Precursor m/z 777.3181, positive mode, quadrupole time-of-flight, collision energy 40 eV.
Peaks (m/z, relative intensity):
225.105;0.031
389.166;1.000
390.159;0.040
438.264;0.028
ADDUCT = [2M+H]+
NEUTRAL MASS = 388.1569
FORMULA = C19H24N4O3S
